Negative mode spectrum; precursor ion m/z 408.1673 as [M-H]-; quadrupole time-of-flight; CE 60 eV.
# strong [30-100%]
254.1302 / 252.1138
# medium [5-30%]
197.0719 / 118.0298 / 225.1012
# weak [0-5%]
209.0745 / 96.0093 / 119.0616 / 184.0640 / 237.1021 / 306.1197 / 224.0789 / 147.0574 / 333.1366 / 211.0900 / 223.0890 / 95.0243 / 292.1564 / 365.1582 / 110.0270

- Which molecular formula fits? C21H23N5O4
- Suggested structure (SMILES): COc1ccccc1-c1ccnc(C2CCN(C(=O)CC3NC(=O)NC3=O)CC2)n1
- Record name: (5S)-5-(2-{4-[4-(2-methoxyphenyl)pyrimidin-2-yl]piperidin-1-yl}-2-oxoethyl)imidazolidine-2,4-dione
